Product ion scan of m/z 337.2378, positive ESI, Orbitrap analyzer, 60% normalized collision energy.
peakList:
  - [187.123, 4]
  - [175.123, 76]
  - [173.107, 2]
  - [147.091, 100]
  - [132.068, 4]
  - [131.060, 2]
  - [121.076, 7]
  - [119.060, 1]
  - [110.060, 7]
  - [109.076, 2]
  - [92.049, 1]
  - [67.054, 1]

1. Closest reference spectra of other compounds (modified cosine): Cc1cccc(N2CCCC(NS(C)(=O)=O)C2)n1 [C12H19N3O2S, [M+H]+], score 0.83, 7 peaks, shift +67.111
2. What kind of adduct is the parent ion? [M+H]+
3. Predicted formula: C21H28N4
4. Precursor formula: C21H29N4+
5. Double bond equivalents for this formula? 10
6. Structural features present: tertiary amine; aniline nitrogen; benzene ring; pyridine; piperidine; piperazine
7. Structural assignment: n1cccc(CN2CCN(c3ccccc3)CC2)c1N1CCCCC1
